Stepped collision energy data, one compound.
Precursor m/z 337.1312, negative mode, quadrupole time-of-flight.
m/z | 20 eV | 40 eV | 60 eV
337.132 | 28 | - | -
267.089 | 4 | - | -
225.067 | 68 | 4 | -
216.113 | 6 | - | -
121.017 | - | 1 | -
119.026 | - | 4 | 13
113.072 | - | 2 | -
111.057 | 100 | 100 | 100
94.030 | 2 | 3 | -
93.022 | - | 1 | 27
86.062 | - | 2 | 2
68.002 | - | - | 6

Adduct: [M-H]-
Fragments: 225.067 C13H9N2O2-, 119.026 C6H3N2O-, 111.057 C5H7N2O-
Formula: C18H18N4O3
Smiles: CCCc1nc(C(NC(=O)c2ccc(O)nc2)c2ccccc2)no1
